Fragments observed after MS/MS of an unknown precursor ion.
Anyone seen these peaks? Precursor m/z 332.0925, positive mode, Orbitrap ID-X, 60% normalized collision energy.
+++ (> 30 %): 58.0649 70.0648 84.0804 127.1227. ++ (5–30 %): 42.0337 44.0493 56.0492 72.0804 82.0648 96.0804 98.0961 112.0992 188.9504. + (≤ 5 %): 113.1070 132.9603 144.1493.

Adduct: [M+H]+
Neutral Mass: 331.0854
Precursor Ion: C14H20Cl2N3O2+
Fragments: 127.1227 C7H15N2+, 84.0804 C5H10N+, 82.0648 C5H8N+, 70.0648 C4H8N+, 58.0649 C3H8N+
Formula: C14H19Cl2N3O2
Rdbe: 6
Groups: amide; phenol; tertiary amine; benzene ring; piperazine; aryl chloride
Smiles: CN1CCN(C)C(CNC(=O)c2c(O)cc(Cl)cc2Cl)C1
